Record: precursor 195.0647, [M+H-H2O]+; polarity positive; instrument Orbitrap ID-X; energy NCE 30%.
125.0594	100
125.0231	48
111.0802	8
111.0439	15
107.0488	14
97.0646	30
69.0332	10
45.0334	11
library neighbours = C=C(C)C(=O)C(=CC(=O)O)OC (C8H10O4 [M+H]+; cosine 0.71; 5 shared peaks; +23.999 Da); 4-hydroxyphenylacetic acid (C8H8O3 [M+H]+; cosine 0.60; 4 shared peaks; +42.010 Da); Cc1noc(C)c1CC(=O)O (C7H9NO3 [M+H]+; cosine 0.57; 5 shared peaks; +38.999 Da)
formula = C10H12O5
name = 3-(4-methoxy-6-oxopyran-2-yl)butanoic acid
smiles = COc1cc(C(C)CC(=O)O)oc(=O)c1
